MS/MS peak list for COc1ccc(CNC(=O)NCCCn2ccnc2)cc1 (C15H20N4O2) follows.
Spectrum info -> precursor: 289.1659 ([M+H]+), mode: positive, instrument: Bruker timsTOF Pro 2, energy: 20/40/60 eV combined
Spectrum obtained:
strong (>30%): 221.129 121.065
medium (5-30%): 289.167 91.054 78.046 77.039
CCS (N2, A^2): 162.1
